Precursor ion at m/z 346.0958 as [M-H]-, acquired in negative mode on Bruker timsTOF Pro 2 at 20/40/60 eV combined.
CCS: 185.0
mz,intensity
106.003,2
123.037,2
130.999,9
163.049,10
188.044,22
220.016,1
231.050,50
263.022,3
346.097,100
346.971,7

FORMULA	C13H16F3N5OS
SMILES	CCn1cc(C(=O)Nc2nc(C(C)(C)C)ns2)c(C(F)(F)F)n1
